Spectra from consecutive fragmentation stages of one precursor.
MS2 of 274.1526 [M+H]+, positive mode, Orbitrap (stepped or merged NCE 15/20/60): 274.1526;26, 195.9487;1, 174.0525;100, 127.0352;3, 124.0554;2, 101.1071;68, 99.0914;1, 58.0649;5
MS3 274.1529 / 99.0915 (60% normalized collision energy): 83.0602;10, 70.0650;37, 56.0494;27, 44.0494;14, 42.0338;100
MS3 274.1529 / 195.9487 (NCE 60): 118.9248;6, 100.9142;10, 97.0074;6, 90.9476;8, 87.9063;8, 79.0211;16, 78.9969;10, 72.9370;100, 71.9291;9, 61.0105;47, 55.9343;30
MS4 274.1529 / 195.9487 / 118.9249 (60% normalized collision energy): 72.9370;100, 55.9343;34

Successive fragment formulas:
C13H19F3N3+, minus C8H8F3N gives C5H11N2+
Formula	C13H18F3N3
Smiles	C(c1ccc(N)cc1C(F)(F)F)N1CCN(C)CC1
